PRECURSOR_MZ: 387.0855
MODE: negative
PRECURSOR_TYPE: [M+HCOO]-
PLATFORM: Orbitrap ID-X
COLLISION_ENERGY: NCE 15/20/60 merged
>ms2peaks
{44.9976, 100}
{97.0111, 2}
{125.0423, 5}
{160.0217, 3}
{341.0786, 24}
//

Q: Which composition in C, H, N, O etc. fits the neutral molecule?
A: C18H18N2OS2
Q: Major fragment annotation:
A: 160.0217 C9H6NS-, 125.0423 C7H9S-
Q: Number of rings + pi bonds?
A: 11
Q: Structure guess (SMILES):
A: Cc1ccsc1CCC(=O)NCc1ccnc(-c2ccsc2)c1
